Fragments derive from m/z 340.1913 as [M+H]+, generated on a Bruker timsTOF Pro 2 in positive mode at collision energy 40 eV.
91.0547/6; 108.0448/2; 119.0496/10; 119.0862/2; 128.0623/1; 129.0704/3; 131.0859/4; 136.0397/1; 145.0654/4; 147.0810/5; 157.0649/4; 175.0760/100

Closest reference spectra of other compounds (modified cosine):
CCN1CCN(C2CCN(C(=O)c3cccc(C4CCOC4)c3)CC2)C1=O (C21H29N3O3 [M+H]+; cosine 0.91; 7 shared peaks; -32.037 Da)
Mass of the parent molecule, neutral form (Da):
339.1834
Formula:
C21H25NO3
Q: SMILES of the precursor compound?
CC(C)(C)c1ccc(O)c(NC(=O)c2cccc(C3CCOC3)c2)c1
